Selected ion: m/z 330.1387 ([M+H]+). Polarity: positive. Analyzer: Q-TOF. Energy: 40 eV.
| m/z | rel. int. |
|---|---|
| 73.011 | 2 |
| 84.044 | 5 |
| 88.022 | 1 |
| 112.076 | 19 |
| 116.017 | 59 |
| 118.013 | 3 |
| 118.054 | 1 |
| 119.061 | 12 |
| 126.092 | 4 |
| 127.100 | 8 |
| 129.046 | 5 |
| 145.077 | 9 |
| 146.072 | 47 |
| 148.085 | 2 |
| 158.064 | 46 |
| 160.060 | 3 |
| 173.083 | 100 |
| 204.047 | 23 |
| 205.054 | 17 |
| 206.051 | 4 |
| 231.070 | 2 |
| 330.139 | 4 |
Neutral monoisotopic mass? 329.1310. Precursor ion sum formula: C16H20N5OS+. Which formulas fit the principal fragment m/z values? 205.054 C9H9N4S+; 173.083 C9H9N4+; 158.064 C7H12NOS+; 116.017 C4H6NOS+; 112.076 C6H10NO+. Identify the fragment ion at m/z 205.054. C9H9N4S+. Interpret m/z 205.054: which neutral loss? C7H11NO. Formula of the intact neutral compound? C16H19N5OS. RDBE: 10. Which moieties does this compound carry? lactam; thioether; benzene ring; imidazole. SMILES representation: c1ccc2c(c1)n(C)c1nnc(SC3CCN(C(C)C)C3=O)n21.
